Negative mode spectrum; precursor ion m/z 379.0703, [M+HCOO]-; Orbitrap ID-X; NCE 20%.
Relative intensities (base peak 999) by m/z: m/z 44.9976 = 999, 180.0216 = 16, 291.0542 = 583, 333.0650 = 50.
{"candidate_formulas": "C16H15ClN2O4 (+0.2 ppm), C15H15N2O5P (+0.7 ppm), C14H11FN4O5 (+2.2 ppm); 48 CHNOPSFCl formulas within 5 ppm", "formula": "C16H15ClN2O4", "precursor_ion": "C17H16ClN2O6-", "fragments": "333.0650 C16H14ClN2O4-; 291.0542 C14H12ClN2O3-", "neutral_losses": "CH2O2 (formic acid from the adduct) to 333.0650", "smiles": "O=C(NCCN1Cc2cc(Cl)ccc2OCC1=O)c1ccoc1"}
